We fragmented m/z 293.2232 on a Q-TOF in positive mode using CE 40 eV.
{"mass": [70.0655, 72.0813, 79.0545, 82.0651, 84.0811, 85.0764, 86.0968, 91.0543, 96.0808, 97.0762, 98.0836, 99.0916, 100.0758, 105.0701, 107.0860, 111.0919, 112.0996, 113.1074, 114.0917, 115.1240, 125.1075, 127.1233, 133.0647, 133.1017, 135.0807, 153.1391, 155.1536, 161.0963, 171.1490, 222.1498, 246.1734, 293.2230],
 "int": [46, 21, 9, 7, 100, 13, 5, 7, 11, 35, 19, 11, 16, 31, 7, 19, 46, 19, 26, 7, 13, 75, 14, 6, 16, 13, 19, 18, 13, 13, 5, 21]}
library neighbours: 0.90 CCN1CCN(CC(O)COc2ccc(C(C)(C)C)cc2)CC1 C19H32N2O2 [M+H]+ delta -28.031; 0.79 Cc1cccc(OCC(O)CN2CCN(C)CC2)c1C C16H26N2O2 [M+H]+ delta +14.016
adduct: [M+H]+
formula: C17H28N2O2
groups: alcohol; tertiary amine; benzene ring; piperazine
smiles: C1CN(CC)CCN1CC(O)COc1ccc(CC)cc1
